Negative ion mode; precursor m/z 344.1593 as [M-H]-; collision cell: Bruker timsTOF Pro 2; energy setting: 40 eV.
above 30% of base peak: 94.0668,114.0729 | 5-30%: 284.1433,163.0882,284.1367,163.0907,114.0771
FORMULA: C16H22F3N3O2
SMILES: c1ncc(N2CCOCC2)cc1C(=O)NCC(CC)CC(F)(F)F
